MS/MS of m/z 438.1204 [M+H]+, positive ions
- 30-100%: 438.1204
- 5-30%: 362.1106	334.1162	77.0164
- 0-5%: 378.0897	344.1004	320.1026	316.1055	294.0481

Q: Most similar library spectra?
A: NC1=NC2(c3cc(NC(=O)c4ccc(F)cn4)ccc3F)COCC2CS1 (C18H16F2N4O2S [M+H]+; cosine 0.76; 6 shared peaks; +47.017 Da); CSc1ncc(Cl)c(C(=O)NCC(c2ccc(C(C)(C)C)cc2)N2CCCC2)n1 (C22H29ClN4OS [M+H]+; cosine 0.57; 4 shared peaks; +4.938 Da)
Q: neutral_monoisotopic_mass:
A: 437.1133
Q: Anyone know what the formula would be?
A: C19H18F3N5O2S
Q: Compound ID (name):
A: Elenbecestat
Q: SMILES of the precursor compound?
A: CC1OCC2(c3cc(NC(=O)c4cnc(C(F)F)cn4)ccc3F)N=C(N)SCC12
Q: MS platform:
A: Orbitrap ID-X
Q: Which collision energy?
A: 20% (normalized)
